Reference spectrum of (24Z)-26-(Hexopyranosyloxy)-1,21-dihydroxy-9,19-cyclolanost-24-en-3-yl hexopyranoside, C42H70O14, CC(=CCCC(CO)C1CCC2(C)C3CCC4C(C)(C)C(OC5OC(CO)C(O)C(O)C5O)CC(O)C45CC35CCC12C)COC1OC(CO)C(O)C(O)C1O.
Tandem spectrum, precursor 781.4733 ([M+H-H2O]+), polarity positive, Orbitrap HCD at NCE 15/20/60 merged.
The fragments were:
[81.070, 20] [93.070, 24] [95.085, 30] [105.070, 22] [107.085, 25] [109.101, 22] [119.085, 28] [145.101, 19] [159.117, 17] [403.336, 19] [421.347, 86] [439.357, 100]
